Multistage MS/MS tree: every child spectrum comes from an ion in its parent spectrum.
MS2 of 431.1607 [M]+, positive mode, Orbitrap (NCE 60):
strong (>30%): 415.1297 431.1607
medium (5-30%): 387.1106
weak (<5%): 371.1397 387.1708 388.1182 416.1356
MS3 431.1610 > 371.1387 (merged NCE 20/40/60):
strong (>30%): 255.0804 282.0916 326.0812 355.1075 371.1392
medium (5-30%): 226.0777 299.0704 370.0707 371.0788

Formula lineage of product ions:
C25H23N2O5+ -(C2H4O2)-> C23H19N2O3+
{"formula": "C25H23N2O5+", "smiles": "CN(C)c1ccc2c(-c3ccc(C(=O)O)cc3C(=O)O)c3ccc(=[N+](C)C)cc-3oc2c1", "name": "5-carboxy methylrhodamine"}
